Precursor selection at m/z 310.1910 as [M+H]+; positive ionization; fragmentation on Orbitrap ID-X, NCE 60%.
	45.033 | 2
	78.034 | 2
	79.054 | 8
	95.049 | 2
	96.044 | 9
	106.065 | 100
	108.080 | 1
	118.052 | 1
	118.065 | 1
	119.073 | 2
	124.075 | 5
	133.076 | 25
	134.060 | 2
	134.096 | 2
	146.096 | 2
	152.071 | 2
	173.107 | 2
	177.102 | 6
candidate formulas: C11H27N5O3S (+0.8 ppm), C19H23N3O (-1.3 ppm), C11H25ClFN7 (-2.2 ppm), C14H23F4N3 (+3.0 ppm), C16H24FN3O2 (-5.0 ppm); 7 CHNOPSFCl formulas within 5 ppm
formula: C19H23N3O
groups: amide; aniline nitrogen; benzene ring; pyridine; piperazine
smiles: CCc1cccnc1C(=O)N1CCN(c2cccc(C)c2)CC1
